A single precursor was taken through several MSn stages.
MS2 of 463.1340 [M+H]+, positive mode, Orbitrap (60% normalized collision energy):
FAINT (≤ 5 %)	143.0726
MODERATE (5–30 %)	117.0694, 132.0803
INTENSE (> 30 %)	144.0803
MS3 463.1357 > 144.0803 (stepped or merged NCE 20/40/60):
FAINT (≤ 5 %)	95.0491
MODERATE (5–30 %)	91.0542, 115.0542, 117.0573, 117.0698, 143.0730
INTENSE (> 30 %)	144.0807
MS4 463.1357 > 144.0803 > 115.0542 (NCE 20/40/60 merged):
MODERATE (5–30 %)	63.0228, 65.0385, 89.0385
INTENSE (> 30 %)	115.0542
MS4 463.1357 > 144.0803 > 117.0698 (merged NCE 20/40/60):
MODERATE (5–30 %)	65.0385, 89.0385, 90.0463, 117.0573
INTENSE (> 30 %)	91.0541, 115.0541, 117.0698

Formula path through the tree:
C22H27N2O5S2+ -(C12H17NO5S2)-> C10H10N+ -(CH3N)-> C9H7+
C22H27N2O5S2+ -(C12H17NO5S2)-> C10H10N+ -(CHN)-> C9H9+
Formula	C22H26N2O5S2
Smiles	COc1ccc(S(=O)(=O)C2CS(=O)(=O)CC2NCCc2c[nH]c3ccccc23)cc1C
